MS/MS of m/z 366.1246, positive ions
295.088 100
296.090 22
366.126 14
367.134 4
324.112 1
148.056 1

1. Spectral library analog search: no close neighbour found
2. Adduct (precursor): [M+H-NH3]+
3. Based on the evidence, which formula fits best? C20H19FN4O3
4. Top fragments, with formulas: 295.088 C17H12FN2O2+
5. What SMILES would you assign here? NC(=O)CCNC(=O)c1cccc(NC(=O)Cc2c[nH]c3ccc(F)cc23)c1
6. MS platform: Bruker timsTOF Pro 2
7. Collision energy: 20 eV
8. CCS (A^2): 193.9
